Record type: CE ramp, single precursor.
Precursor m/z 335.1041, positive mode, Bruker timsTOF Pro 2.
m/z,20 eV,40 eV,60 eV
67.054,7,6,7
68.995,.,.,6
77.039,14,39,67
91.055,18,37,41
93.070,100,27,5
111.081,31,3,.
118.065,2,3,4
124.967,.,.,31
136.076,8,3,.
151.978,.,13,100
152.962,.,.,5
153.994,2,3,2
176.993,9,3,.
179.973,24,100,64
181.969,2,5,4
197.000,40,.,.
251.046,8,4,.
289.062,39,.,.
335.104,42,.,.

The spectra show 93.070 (C7H9+) as the strongest signal at low energy, with 151.978 (C4HF3NS+) taking its place at high energy.
1. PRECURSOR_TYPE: [M+H]+
2. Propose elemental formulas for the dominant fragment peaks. 289.062 C12H12F3N2OS+; 197.000 C5H4F3N2OS+; 179.973 C5HF3NOS+; 151.978 C4HF3NS+; 111.081 C7H11O+; 93.070 C7H9+; 91.055 C7H7+; 77.039 C6H5+
3. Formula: C14H17F3N2O2S
4. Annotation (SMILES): CCOC1CC(NC(=O)c2ncsc2C(F)(F)F)C12CCC2
